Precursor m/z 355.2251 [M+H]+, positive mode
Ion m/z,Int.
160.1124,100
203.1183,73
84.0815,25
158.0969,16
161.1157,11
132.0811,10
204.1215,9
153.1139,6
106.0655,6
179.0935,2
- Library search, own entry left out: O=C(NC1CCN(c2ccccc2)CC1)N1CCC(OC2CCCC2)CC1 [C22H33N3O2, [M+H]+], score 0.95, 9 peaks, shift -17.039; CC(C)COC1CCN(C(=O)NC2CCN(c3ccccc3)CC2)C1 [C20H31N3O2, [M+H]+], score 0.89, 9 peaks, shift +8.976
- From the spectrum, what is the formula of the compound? C19H26N6O
- Write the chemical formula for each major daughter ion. 203.1183 C12H15N2O+; 160.1124 C11H14N+; 158.0969 C11H12N+; 132.0811 C9H10N+; 84.0815 C5H10N+
- What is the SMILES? O=C(NC1CCN(c2ccccc2)CC1)N1CCCC(n2cncn2)C1
- Instrument: Bruker timsTOF Pro 2
- Energy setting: 40 eV
- CCS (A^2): 184.3
